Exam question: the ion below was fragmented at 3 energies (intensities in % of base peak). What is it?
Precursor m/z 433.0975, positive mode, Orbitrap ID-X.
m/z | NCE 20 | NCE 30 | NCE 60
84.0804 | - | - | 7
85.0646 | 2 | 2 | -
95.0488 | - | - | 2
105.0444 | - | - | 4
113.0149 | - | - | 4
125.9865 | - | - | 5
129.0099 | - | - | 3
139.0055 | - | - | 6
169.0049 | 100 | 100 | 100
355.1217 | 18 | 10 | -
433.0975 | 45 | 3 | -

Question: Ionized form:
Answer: [M+H]+
Question: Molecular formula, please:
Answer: C21H21ClN2O4S
Question: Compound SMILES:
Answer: COc1ccc(Cl)cc1C(=O)N(CC1CCCO1)c1nc2c(OC)cccc2s1
